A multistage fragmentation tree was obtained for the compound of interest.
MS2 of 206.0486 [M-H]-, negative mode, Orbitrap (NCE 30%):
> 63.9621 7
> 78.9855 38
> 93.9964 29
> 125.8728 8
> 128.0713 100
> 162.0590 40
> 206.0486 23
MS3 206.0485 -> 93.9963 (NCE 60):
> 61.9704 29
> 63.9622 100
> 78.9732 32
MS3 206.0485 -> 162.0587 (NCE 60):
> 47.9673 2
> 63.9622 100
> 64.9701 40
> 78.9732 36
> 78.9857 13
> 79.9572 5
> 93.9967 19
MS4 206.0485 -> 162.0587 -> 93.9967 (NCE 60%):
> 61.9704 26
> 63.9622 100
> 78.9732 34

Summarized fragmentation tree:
C7H12NO4S- -(C6H8O2)-> CH4NO2S-
C7H12NO4S- -(CO2)-> C6H12NO2S- -(C5H8)-> CH4NO2S-
- Determine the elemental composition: C7H13NO4S
- Report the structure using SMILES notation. CS(=O)(=O)N1CCC(C(=O)O)CC1
